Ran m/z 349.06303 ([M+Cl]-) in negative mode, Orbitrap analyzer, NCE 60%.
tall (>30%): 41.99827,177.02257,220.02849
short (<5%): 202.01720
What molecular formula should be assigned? C16H15ClN4O
Does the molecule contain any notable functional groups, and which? amide, benzene ring, pyrazole, aryl chloride
Structure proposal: CC(NC(=O)c1cn[nH]c1-c1cccc(Cl)c1)c1ccc[nH]1
